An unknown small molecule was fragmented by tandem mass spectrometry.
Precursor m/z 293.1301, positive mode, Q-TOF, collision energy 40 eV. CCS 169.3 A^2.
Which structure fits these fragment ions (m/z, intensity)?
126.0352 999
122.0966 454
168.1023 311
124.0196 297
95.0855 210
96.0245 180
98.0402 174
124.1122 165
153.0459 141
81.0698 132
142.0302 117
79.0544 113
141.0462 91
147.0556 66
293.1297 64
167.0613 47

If [M+H]+ is correct, the neutral compound is 293.1301 - 1.0073 = 292.1228 Da.
Of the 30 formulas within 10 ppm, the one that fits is C15H17FN2O3 (+1.7 ppm, RDBE 8).
The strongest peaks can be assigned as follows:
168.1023 C9H14NO2+, loss of C6H4FNO
153.0459 C7H6FN2O+, loss of C8H12O2
126.0352 C6H5FNO+, loss of C9H13NO2
124.1122 C8H14N+, loss of C7H4FNO3
124.0196 C6H3FNO+, loss of C9H15NO2
122.0966 C8H12N+, loss of C7H6FNO3
98.0402 C5H5FN+, loss of C10H13NO3
96.0245 C5H3FN+, loss of C10H15NO3
95.0855 C7H11+, loss of C8H7FN2O3
Assign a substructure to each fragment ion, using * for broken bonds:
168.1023 *N1C(C(=O)O)CC2CCCCC21
126.0352 *C(=O)c1cncc(F)c1
124.1122 *C1CC2CCCCC2N1*
124.0196 *C(=O)c1cncc(F)c1
It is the C15H17FN2O3 compound drawn as O=C(O)C1CC2CCCCC2N1C(=O)c1cncc(F)c1.
